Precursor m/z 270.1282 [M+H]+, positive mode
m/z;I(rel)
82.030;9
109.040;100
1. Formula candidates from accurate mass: C17H16FNO (-2.5 ppm), C10H13F2N7 (+3.2 ppm), C12H19N3O2S (+4.2 ppm), C10H21FNO4P (+6.3 ppm), C9H17F2N3O4 (+8.2 ppm); 19 CHNOPSFCl formulas within 10 ppm
2. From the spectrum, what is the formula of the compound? C12H19N3O2S
3. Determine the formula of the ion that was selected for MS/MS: C12H20N3O2S+
4. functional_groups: amide, pyrazole
5. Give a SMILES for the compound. Cc1c(C(=O)N2CCS(=O)CC2)cnn1C(C)C
6. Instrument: Bruker timsTOF Pro 2
7. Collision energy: 60 eV
